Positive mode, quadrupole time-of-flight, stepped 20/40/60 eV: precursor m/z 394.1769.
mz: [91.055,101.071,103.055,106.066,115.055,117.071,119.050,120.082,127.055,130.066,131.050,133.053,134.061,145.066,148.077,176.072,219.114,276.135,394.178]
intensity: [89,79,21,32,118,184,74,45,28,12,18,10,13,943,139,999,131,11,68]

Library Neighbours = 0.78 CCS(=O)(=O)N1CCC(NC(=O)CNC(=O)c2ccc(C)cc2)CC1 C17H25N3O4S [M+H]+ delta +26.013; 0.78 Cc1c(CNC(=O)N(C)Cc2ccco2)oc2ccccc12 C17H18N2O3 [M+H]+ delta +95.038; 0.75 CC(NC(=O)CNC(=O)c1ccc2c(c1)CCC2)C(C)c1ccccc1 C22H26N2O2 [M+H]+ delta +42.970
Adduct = [M+H]+
Formula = C22H23N3O4
Fragments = 219.114 C12H15N2O2+, 176.072 C10H10NO2+, 148.077 C9H10NO+, 145.066 C10H9O+, 117.071 C9H9+
Diagnostic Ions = 91.055 = benzyl/tropylium
Smiles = CC(NC(=O)N(C)C(C)c1cc2ccccc2o1)c1ccc2c(c1)NC(=O)CO2
